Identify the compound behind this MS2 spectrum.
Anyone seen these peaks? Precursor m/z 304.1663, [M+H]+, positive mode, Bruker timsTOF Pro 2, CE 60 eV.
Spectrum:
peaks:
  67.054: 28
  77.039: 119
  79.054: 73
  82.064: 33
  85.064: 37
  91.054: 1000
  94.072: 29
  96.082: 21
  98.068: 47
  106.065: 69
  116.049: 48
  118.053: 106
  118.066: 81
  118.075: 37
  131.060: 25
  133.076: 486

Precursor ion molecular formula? C16H22N3O3+. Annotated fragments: 133.076 C8H9N2+; 91.054 C7H7+; 77.039 C6H5+. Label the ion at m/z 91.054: C7H7+. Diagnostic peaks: 77.039 = phenyl. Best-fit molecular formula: C16H21N3O3. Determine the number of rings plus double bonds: 8. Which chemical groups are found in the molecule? alcohol; secondary amine; benzene ring. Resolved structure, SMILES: Cc1cccc(-c2noc(CNC3(CO)CCOCC3)n2)c1.
